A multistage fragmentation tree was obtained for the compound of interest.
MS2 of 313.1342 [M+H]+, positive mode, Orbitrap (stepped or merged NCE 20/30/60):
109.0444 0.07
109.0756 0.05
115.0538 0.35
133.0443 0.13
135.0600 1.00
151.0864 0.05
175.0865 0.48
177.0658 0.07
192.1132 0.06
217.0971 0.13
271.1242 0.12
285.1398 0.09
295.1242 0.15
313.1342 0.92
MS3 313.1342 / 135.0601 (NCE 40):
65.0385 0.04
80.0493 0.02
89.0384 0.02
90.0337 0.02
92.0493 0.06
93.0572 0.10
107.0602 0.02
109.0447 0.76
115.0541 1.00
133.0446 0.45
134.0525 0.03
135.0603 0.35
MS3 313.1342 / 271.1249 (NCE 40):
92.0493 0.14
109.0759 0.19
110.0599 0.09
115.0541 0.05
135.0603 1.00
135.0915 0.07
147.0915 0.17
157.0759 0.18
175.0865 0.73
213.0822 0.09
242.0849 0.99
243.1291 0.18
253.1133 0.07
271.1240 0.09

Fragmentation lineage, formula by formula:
C18H18FN2O2+, minus C9H10N2O2 gives C9H8F+
C18H18FN2O2+, minus C2H2O gives C16H16FN2O+
FORMULA	C18H17FN2O2
SMILES	CC(=O)Nc1cccc(NC(=O)C2(c3ccc(F)cc3)CC2)c1
